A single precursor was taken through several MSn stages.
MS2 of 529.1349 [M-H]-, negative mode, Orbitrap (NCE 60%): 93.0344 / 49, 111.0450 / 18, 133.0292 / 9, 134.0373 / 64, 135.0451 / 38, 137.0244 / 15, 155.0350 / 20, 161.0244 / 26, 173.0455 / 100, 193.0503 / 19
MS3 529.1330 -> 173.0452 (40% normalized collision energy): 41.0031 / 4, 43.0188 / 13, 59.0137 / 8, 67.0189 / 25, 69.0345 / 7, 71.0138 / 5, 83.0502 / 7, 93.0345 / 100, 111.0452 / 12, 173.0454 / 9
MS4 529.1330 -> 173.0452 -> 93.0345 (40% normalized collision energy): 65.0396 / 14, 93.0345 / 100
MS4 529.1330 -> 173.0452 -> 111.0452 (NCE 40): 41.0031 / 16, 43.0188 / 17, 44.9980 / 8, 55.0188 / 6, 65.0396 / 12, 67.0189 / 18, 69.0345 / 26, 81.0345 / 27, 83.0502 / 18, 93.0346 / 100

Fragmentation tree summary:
C26H25O12- -(C19H16O7)-> C7H9O5- -(CH4O4)-> C6H5O-
C26H25O12- -(C19H16O7)-> C7H9O5- -(CH2O3)-> C6H7O2-
- Neutral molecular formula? C26H26O12
- SMILES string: COc1ccc(C=CC(=O)OC2C(O)CC(O)(C(=O)O)CC2OC(=O)C=Cc2ccc(O)c(O)c2)cc1O
